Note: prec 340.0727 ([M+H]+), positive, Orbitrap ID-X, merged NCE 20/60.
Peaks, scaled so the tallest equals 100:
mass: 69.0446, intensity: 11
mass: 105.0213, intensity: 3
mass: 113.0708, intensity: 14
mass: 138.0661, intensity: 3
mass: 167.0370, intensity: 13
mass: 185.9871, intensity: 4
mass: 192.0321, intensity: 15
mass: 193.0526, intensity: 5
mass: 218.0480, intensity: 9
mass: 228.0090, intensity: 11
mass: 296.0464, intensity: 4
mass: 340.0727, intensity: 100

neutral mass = 339.0654
precursor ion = C14H16Cl2N5O+
fragments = 296.0464 C12H12Cl2N5+
formula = C14H15Cl2N5O
rdbe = 9
groups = aniline nitrogen; benzene ring; morpholine; aryl chloride
smiles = Cc1ccc(Nc2nc(Cl)nc(N3CCOCC3)n2)cc1Cl
